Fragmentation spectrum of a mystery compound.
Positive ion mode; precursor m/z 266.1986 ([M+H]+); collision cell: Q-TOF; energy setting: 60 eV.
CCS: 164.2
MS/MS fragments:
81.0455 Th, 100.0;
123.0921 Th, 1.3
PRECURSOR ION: C13H24N5O+
FORMULA: C13H23N5O
GROUPS: tertiary amine; urea; pyrazole
SMILES: CC(C)n1cc(CN2CCCN(C(N)=O)CC2)cn1
